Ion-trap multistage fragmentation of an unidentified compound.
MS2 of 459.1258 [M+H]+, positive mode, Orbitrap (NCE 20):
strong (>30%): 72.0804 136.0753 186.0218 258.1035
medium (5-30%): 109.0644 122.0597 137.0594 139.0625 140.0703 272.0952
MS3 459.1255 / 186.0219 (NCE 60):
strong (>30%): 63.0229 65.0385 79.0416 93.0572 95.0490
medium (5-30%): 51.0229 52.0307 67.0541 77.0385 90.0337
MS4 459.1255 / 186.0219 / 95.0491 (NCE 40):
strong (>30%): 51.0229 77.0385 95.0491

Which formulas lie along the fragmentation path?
C19H27N2O7S2+, minus C12H19NO4S gives C7H8NO3S+, minus CHNO2S gives C6H7O+
formula	C19H26N2O7S2
smiles	CCN(CC)S(=O)(=O)c1ccc(OC)c(NS(=O)(=O)c2cc(OC)ccc2OC)c1
